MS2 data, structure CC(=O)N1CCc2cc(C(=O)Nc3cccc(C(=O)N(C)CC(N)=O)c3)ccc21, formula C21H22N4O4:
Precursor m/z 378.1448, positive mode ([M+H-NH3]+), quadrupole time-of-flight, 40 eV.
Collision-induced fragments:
strong (>30%): 188.0711 237.1027 307.1078
medium (5-30%): 118.0656 144.0448 146.0604 265.0979
weak (<5%): 121.0292 209.1064 219.0921 279.1125
CCS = 200.5
